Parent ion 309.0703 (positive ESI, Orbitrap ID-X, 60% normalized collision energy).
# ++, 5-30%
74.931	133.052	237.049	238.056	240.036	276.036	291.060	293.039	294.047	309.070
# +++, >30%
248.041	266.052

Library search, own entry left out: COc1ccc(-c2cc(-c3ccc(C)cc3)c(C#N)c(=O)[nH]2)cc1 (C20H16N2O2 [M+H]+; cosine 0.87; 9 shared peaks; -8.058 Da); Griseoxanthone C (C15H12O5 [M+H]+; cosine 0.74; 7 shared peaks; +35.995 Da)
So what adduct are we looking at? [M+H]+
Formula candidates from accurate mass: C12H7F3N6O (-1.0 ppm), C8H14FN6O2PS (+3.1 ppm), C17H12N2O2S (+3.5 ppm), C9H17ClN6S2 (-4.7 ppm); 38 CHNOPSFCl formulas within 5 ppm
Composition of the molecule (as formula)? C17H12N2O2S
Precursor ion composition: C17H13N2O2S+
Structure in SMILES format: COc1cccc(-c2cc(-c3cccs3)c(C#N)c(=O)[nH]2)c1
Title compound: 6-(3-methoxyphenyl)-2-oxo-4-(2-thienyl)-1,2-dihydro-3-pyridinecarbonitrile
